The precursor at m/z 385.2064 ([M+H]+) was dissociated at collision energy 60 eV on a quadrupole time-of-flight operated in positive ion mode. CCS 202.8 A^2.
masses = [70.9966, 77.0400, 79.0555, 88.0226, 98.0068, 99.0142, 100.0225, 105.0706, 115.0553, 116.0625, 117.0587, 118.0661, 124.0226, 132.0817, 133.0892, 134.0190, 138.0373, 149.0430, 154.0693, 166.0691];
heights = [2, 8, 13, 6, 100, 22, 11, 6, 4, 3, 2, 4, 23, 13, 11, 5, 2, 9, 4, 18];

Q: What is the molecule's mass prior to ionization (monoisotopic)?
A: 384.1984
Q: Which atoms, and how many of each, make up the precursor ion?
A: C21H29N4OS+
Q: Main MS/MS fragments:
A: 166.0691 C9H12NS+, 124.0226 C6H6NS+, 99.0142 C4H5NS+, 98.0068 C4H4NS+, 79.0555 C6H7+
Q: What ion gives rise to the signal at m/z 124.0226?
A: C6H6NS+
Q: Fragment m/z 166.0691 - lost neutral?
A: C12H17N3O
Q: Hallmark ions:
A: 77.0400 = phenyl
Q: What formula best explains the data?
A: C21H28N4OS
Q: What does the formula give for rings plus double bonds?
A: 10
Q: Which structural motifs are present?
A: tertiary amine; urea; benzene ring; piperidine; thiazole
Q: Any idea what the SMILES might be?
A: O=C(Nc1ccccc1)NC1CCN(Cc2cnc(C3CCCC3)s2)CC1
Q: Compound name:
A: 3-{1-[(2-cyclopentyl-1,3-thiazol-5-yl)methyl]piperidin-4-yl}-1-phenylurea
